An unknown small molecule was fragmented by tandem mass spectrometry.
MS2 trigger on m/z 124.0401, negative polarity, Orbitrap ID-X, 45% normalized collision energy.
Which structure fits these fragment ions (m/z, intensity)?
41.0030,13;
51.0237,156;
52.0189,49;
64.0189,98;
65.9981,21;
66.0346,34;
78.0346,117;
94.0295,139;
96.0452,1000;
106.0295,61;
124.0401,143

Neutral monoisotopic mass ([M-H]-): 124.0401 + 1.0073 = 125.0474 Da
Within 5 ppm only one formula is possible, C6H7NO2, with an error of -2.4 ppm and RDBE 4.
The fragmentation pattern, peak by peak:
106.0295 C6H4NO-, loss of water (H2O)
96.0452 C5H6NO-, loss of carbon monoxide (CO)
94.0295 C5H4NO-, loss of formaldehyde (CH2O)
78.0346 C5H4N-, loss of CH2O2
66.0346 C4H4N-, loss of C2H2O2
64.0189 C4H2N-, loss of C2H4O2
Record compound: 6-(hydroxymethyl)pyridin-3-ol [C6H7NO2] OCc1ccc(O)cn1
Organisms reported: Codonopsis pilosula
